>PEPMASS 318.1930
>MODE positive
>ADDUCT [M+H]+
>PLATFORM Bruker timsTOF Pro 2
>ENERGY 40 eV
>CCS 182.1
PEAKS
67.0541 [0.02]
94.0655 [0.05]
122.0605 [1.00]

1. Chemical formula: C16H23N5O2
2. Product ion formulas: 122.0605 C7H8NO+; 94.0655 C6H8N+
3. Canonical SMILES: CCc1nc(CN2CCN(C(=O)c3ccc(C)n3C)CC2)no1
4. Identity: 1-(1,5-dimethyl-1H-pyrrole-2-carbonyl)-4-[(5-ethyl-1,2,4-oxadiazol-3-yl)methyl]piperazine
